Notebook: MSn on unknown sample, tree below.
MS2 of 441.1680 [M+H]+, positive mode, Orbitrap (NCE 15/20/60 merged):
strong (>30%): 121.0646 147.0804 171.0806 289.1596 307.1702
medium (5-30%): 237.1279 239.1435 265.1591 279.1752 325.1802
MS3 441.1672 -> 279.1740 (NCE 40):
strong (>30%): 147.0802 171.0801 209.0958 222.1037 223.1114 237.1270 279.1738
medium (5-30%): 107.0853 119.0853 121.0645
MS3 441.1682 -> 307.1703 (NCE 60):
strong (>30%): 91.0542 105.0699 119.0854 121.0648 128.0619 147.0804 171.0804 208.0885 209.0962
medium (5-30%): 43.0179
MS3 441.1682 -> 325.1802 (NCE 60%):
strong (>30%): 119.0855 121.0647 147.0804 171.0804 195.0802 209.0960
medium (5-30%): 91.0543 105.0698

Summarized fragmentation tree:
C21H30O8P+ -(CH7O7P)-> C20H23O+
C21H30O8P+ -(H7O6P)-> C21H23O2+
C21H30O8P+ -(H5O5P)-> C21H25O3+
1. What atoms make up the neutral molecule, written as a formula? C21H29O8P
2. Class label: Pregnane steroids
3. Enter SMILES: CC12C=CC(=O)C=C1CCC1C2C(O)CC2(C)C1CCC2(O)C(=O)COP(=O)(O)O
4. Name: Prednisolone phosphate
